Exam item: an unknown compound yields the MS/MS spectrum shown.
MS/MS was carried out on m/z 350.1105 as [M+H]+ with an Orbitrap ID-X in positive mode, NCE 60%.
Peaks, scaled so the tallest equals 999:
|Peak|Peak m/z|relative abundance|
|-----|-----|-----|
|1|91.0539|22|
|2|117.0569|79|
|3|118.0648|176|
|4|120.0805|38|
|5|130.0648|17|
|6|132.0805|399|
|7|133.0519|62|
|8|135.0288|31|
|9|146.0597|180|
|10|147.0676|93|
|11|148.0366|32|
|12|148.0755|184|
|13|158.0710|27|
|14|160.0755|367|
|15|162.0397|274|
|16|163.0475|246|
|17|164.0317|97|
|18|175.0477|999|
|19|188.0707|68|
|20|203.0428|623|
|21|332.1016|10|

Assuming [M+H]+, subtracting the adduct gives 350.1105 - 1.0073 = 349.1032 Da for the neutral.
formula_candidates=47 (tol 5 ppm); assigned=C17H14F3N3O2; error=-1.7 ppm; rdbe=11
Sub-formulas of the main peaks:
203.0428 C8H6F3N2O+, loss of C9H9NO
175.0477 C7H6F3N2+, loss of C10H9NO2
162.0397 C6H5F3N2+, loss of C11H10NO2
160.0755 C10H10NO+, loss of C7H5F3N2O
132.0805 C9H10N+, loss of C8H5F3N2O2
Fragments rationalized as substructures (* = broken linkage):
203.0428 *CC(=O)Nc1ccc(C(F)(F)F)cn1
162.0397 *Nc1ccc(C(F)(F)F)cn1
160.0755 *COc1cccc2c1ccn2C
132.0805 *c1cccc2c1ccn2C
Assigned: EiM08-38356 / C17H14F3N3O2 / n1cc(C(F)(F)F)ccc1NC(=O)COc1cccc2c1ccn2C
